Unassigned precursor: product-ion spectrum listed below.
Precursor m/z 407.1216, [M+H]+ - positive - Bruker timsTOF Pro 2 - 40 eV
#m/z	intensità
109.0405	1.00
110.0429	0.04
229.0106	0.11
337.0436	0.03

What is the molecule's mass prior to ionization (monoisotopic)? 406.1133. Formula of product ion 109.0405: C5H5N2O+. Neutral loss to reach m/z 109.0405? C13H18N2O2S2. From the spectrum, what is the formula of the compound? C18H22N4O3S2. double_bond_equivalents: 10. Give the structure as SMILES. CCC(CC)n1nc(C)cc1C(=O)Nc1nc2ccc(S(C)(=O)=O)cc2s1.
